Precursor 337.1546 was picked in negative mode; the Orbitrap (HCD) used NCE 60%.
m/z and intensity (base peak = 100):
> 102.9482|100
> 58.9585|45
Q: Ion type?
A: [M+Cl]-
Q: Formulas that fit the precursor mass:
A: C15H22N6O (-1.0 ppm), C17H25F3O (-1.8 ppm), C20H24F2 (+2.0 ppm), C14H26N2O5 (+3.4 ppm), C12H23FN6O2 (-4.8 ppm); 8 CHNOPSFCl formulas within 5 ppm
Q: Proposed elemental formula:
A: C15H22N6O
